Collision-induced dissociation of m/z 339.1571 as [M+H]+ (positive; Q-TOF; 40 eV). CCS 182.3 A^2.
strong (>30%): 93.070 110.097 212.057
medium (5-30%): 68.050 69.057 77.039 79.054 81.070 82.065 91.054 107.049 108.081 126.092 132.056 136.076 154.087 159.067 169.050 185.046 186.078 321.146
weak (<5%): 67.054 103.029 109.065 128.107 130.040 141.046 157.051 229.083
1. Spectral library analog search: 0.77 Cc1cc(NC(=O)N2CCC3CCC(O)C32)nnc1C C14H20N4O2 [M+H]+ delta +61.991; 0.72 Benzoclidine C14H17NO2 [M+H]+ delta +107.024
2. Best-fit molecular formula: C17H18N6O2
3. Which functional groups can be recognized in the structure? alcohol; nitrile; urea; pyridine; pyrrolidine; pyrazole
4. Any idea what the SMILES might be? c1(-n2cc(NC(=O)N3CCC4CCC(O)C43)cn2)ncccc1C#N
